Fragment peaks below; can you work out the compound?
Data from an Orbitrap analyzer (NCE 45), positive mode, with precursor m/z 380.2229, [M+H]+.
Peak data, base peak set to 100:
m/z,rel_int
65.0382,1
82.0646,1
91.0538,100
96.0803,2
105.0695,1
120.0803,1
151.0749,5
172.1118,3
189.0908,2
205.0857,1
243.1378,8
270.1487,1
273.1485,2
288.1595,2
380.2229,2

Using [M+H]+, the arithmetic 380.2229 - 1.0073 gives 379.2156 Da for M.
5 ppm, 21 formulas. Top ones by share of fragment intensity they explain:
C21H30FNO4 -0.7 ppm, 99%
C15H31FN5O3P +2.0 ppm, 96%
C24H29NO3 +2.3 ppm, 100%
C14H27F2N7O3 +3.4 ppm, 96%
C19H30ClN5O +4.6 ppm, 96%
C24H29NO3 is favoured by the fragmentation data (+2.3 ppm; RDBE 11).
Observed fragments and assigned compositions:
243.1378 C16H19O2+, loss of C8H11NO
151.0749 C9H11O2+, loss of C15H19NO
91.0538 C7H7+, loss of C17H23NO3; benzyl/tropylium
Product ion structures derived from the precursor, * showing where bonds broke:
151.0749 *Cc1cc(OC)c(OC)cc1*
91.0538 *Cc1ccccc1
Spectrum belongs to donepezil (C24H29NO3); structure given as COc1cc2c(cc1OC)C(=O)C(CC1CCN(Cc3ccccc3)CC1)C2.
Caveat: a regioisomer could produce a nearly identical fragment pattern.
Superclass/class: Benzylpiperidines
